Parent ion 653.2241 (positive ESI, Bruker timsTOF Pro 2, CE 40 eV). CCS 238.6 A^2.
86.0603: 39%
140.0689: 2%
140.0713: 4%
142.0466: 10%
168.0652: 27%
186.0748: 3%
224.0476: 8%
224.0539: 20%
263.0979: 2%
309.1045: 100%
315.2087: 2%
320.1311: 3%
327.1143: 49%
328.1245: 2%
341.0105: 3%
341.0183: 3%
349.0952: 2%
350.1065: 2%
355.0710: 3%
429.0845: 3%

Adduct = [2M+H]+
Formula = C15H16F2N2O4
Fragments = 309.1045 C15H15F2N2O3+; 168.0652 C8H10NO3+; 86.0603 C4H8NO+
Groups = carboxylic acid, amide, lactam, benzene ring, aryl fluoride
Name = 4-{[1-(3,5-difluorophenyl)-5-oxopyrrolidin-3-yl]formamido}butanoic acid
Smiles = O=C(O)CCCNC(=O)C1CC(=O)N(c2cc(F)cc(F)c2)C1
